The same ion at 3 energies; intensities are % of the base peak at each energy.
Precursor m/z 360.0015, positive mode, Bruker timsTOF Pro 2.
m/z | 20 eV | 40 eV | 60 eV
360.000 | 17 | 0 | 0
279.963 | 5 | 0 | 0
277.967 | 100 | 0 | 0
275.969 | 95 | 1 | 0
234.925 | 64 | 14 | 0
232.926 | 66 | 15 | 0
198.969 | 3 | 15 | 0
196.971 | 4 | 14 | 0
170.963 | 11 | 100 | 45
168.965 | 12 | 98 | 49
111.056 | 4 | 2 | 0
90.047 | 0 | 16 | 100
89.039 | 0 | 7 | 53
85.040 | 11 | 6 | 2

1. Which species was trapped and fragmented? [M+H]+
2. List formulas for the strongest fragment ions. 275.969 C9H11BrNO2S+, 232.926 C7H6BrO2S+, 168.965 C7H6Br+, 90.047 C7H6+, 89.039 C7H5+, 85.040 C3H5N2O+
3. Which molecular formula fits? C12H14BrN3O3S
4. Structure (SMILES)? Cc1noc(C(C)NS(=O)(=O)c2ccc(Br)c(C)c2)n1
